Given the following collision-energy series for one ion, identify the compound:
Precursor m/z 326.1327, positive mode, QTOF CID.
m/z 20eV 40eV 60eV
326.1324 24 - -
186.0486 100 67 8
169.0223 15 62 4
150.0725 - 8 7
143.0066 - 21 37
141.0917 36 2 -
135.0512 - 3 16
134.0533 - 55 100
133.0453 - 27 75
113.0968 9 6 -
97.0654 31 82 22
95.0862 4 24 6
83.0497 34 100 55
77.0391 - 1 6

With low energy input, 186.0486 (C9H10ClFN+) is the prominent product ion; with high energy input, 134.0533 (C9H7F+) is.
Note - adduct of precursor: [M+H]+
Annotate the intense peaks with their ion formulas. 186.0486 C9H10ClFN+; 169.0223 C9H7ClF+; 143.0066 C7H5ClF+; 141.0917 C8H13O2+; 134.0533 C9H7F+; 133.0453 C9H6F+; 97.0654 C6H9O+; 95.0862 C7H11+
Based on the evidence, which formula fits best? C17H21ClFNO2
Please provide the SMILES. CC(C(=O)NC1CC1c1c(F)cccc1Cl)C1CCOCC1
